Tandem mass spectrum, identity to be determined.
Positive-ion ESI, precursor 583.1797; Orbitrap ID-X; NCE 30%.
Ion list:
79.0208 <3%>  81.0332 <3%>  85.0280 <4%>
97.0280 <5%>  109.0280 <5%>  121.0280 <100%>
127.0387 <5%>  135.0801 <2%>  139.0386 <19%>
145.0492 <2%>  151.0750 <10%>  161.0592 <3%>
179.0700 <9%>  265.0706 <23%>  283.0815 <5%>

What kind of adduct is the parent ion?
[M+H-H2O]+
Candidate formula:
C30H32O13
Resolved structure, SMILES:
CC12CC3(O)OC(O1)C1(COC(=O)c4ccccc4)C3CC21OC1OC(COC(=O)c2ccc(O)cc2)C(O)C(O)C1O
So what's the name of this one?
mudanpioside C
Which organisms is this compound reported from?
Paeonia suffruticosa, Paeonia lactiflora
